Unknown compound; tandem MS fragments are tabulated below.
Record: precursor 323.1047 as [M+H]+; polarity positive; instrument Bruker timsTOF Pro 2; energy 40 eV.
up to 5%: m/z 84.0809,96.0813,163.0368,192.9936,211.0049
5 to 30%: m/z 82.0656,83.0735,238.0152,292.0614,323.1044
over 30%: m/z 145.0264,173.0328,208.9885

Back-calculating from [M+H]+, 323.1047 - 1.0073 yields a neutral mass of 322.0974 Da.
70 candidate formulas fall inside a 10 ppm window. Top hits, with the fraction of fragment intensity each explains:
C16H19FN2S2 +0.2 ppm, 99%
C15H15FN2O5 +2.9 ppm, 100%
C13H17F3N2O2S +3.5 ppm, 100%
C11H14N8O2S +4.3 ppm, 100%
The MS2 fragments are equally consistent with C13H17F3N2O2S and with C15H15FN2O5; C13H17F3N2O2S is the formula (+3.5 ppm, RDBE 5).
Subformula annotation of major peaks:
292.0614 C12H13F3NO2S+, loss of methylamine (CH5N)
238.0152 C8H7F3NO2S+, loss of C5H11N
208.9885 C7H4F3O2S+, loss of C6H14N2
145.0264 C7H4F3+, loss of C6H14N2O2S
83.0735 C5H9N+, loss of C8H9F3NO2S
82.0656 C5H8N+, loss of C8H10F3NO2S
Putative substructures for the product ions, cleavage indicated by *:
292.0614 *CC1CCN(S(=O)(=O)c2cccc(C(F)(F)F)c2)C1
208.9885 *S(=O)(=O)c1cccc(C(F)(F)F)c1
145.0264 *c1cccc(C(F)(F)F)c1
83.0735 *CC1CCN(*)C1
On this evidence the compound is methyl({1-[3-(trifluoromethyl)benzenesulfonyl]pyrrolidin-3-yl}methyl)amine (C13H17F3N2O2S), SMILES S(=O)(=O)(c1cccc(C(F)(F)F)c1)N1CCC(CNC)C1.
WARNING: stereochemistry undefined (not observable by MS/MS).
